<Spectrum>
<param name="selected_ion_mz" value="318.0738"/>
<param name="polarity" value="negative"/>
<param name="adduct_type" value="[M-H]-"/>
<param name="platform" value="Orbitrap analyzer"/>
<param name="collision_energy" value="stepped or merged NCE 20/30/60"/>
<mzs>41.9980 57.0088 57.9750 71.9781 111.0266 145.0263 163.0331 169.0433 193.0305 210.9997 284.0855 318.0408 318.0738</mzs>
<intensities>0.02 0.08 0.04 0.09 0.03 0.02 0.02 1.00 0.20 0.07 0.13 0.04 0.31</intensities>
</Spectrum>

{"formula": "C15H17N3OS2", "smiles": "CCc1cc(C(=O)NNC(=S)NCc2ccccc2)cs1"}
